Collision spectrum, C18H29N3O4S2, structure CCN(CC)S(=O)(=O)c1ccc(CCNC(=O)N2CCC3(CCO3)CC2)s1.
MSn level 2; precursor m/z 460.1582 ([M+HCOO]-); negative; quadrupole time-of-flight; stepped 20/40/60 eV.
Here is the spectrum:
strong (>30%): 136.043 232.048
medium (5-30%): 64.971 414.147 460.160
